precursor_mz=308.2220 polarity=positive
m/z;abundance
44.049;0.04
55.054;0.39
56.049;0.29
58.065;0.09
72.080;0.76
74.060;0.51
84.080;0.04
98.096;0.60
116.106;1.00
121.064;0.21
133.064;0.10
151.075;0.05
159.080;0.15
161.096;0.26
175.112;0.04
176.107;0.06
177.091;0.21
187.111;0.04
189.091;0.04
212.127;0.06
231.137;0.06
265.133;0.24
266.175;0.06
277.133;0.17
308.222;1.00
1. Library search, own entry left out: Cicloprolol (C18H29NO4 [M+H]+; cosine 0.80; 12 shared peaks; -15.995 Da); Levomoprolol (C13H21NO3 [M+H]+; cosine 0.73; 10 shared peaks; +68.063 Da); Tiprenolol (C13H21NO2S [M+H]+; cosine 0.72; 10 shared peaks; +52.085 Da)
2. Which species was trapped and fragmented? [M+H]+
3. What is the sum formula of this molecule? C18H29NO3
4. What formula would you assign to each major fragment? 116.106 C6H14NO+; 98.096 C6H12N+; 74.060 C3H8NO+; 72.080 C4H10N+; 55.054 C4H7+
5. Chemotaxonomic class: Phenols / Tyrosols and derivatives
6. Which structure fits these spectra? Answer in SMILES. CC(C)NCC(O)COc1ccc(CCOCC2CC2)cc1
7. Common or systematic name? Levobetaxolol
8. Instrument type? Orbitrap ID-X
9. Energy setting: 30% (normalized)
